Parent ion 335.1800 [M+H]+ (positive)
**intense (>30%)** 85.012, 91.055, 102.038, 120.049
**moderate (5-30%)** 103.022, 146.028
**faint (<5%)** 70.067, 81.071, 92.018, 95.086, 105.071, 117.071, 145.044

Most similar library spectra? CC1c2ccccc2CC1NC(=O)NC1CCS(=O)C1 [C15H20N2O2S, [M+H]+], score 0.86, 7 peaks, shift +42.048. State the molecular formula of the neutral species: C18H26N2O2S. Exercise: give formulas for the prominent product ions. 120.049 C4H10NOS+, 102.038 C4H8NS+, 91.055 C7H7+. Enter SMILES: O=C(NCC1(Cc2ccccc2)CCCC1)NC1CCS(=O)C1. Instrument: Bruker timsTOF Pro 2. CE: 40 eV. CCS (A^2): 260.9.
